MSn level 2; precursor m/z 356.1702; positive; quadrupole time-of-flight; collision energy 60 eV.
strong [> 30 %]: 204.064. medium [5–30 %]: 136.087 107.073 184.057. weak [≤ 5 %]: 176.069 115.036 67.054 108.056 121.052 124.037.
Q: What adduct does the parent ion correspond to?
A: [M+H]+
Q: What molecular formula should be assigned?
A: C16H20F3N5O
Q: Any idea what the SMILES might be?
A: FC(F)(F)Cn1c(C)cc(C(=O)NCCc2nnc3n2CCC3)c1C
